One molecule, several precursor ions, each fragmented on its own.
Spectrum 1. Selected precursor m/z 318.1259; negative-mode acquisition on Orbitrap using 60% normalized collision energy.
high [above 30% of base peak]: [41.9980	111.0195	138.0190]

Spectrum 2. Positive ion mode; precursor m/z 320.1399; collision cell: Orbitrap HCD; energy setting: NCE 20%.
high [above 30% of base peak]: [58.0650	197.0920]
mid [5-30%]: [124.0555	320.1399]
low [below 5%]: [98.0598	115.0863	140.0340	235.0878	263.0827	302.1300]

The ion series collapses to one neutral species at 319.1332 from 318.1259 as [M-H]-; 319.1326 from 320.1399 as [M+H]+.
formula	C16H18FN3O3
fragments	from the [M-H]- precursor, 138.0190 C6H4NO3-, 111.0195 C4H3N2O2-, 41.9980 CNO-
name	N-[2-(azetidin-1-yl)-2-oxoethyl]-1-(4-fluorophenyl)-5-oxopyrrolidine-3-carboxamide
smiles	O=C(NCC(=O)N1CCC1)C1CC(=O)N(c2ccc(F)cc2)C1
